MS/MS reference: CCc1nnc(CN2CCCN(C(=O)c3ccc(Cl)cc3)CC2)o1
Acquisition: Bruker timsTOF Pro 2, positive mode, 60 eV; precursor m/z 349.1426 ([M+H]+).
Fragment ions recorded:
138.995:999[C7H4ClO+] 111.000:337[C6H4Cl+] 208.053:269[C11H11ClNO+]
CCS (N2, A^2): 183.5
